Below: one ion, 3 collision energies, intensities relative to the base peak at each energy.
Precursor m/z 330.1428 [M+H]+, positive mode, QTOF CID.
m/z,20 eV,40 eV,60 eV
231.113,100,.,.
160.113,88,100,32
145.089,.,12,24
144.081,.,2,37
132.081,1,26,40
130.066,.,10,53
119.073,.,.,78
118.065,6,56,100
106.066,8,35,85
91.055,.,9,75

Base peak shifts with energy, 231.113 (C13H15N2O2+) first, then 118.065 (C8H8N+) at the top of the ramp.
fragments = 231.113 C13H15N2O2+; 145.089 C10H11N+; 144.081 C10H10N+; 132.081 C9H10N+; 130.066 C9H8N+; 119.073 C8H9N+; 118.065 C8H8N+; 106.066 C7H8N+
formula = C15H18F3N3O2
smiles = O=C(CN(CC1CC1)c1ccccc1)NC(=O)NCC(F)(F)F
